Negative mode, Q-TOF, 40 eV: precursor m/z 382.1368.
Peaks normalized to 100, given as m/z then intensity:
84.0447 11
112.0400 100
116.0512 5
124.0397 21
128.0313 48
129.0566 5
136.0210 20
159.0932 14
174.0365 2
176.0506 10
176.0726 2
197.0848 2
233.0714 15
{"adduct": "[M-H]-", "formula": "C21H19F2N3O2", "smiles": "CN(Cc1cc2ccccc2[nH]1)C(=O)C1CC(=O)N(c2c(F)cccc2F)C1"}
